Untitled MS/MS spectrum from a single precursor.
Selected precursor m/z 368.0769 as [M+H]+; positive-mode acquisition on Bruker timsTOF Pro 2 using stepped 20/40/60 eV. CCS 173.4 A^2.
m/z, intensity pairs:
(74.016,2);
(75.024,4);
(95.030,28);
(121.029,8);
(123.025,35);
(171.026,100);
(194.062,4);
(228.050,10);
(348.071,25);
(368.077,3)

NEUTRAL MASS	367.0690
PRECURSOR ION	C17H16F2NO4S+
FRAGMENTS	348.071 C17H15FNO4S+
NEUTRAL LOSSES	FH (hydrogen fluoride) to 348.071
FORMULA	C17H15F2NO4S
GROUPS	amide; benzene ring
SMILES	O=C(c1ccccc1OC(F)F)N1CCS(=O)(=O)c2ccccc2C1
NAME	4-[2-(difluoromethoxy)benzoyl]-2,3,4,5-tetrahydro-1lambda6,4-benzothiazepine-1,1-dione
